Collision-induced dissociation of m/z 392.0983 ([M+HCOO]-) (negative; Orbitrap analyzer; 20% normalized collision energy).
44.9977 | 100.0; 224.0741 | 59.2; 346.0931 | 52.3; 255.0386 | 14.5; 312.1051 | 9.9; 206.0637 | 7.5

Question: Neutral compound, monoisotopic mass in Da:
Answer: 347.1014
Question: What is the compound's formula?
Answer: C18H21NO2S2
Question: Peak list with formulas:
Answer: 346.0931 C18H20NO2S2-; 255.0386 C11H13NO2S2-; 224.0741 C11H14NO2S-
Question: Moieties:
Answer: amide, alcohol, thioether, benzene ring, thiophene
Question: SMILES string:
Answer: C(NC(=O)CSCc1ccccc1)C1(O)CCCc2sccc21
Question: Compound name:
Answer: 2-(benzylsulfanyl)-N-[(4-hydroxy-4,5,6,7-tetrahydro-1-benzothiophen-4-yl)methyl]acetamide
